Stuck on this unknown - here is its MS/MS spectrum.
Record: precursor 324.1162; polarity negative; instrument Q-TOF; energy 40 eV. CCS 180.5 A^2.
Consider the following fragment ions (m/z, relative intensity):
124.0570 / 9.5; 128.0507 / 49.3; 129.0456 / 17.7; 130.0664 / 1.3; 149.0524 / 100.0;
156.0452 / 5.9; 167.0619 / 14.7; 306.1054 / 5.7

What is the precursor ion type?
[M-H]-
Candidate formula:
C18H16FN3O2
What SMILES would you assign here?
Cc1c(F)cc(C(N)=O)cc1NC(=O)Cc1c[nH]c2ccccc12
